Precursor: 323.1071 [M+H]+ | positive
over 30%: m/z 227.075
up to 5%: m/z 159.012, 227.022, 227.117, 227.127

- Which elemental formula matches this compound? C15H16ClFN4O
- Total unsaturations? 9
- Structure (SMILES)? Fc1cc(Cl)cnc1N1CCC(COc2ncccn2)CC1
- Assigned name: 2-{[1-(5-chloro-3-fluoropyridin-2-yl)piperidin-4-yl]methoxy}pyrimidine
- Instrument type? Orbitrap ID-X
- CE: NCE 20%
